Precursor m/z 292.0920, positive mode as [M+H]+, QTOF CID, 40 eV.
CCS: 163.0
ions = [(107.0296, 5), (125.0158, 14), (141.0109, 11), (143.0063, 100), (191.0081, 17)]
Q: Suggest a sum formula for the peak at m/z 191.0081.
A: C8H6ClF2O+
Q: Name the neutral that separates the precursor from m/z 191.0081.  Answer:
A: C5H11NO
Q: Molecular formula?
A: C13H16ClF2NO2
Q: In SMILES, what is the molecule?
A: C(NCC1CCCO1)c1cc(Cl)ccc1OC(F)F
